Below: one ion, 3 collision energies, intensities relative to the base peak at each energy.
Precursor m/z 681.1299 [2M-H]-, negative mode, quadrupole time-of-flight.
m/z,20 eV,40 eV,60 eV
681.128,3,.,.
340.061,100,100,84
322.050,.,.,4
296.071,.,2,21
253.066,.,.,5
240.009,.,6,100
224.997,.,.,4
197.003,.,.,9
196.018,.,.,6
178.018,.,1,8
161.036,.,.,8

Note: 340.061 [C13H14N3O6S-] is the top peak at low CE, replaced by 240.009 [C8H6N3O4S-] once the energy is high.
Q: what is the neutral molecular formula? C13H15N3O6S
Predicted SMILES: CC(CNS(=O)(=O)c1ccc2[nH]c(=O)[nH]c(=O)c2c1)CC(=O)O
Which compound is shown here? 4-(2,4-dioxo-1,2,3,4-tetrahydroquinazoline-6-sulfonamido)-3-methylbutanoic acid
